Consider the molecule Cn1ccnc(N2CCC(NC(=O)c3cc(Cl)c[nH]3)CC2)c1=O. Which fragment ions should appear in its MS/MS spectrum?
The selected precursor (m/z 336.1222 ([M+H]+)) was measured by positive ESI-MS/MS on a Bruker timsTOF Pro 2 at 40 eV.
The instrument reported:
dominant (30-100%):
138.067 [C6H8N3O+],192.112
intermediate (5-30%):
110.072 [C5H8N3+],112.060,127.991 [C5H3ClNO+],164.080,175.085
minor (0-5%):
71.061,161.069,177.089,208.061,209.055
Collision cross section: 251.1
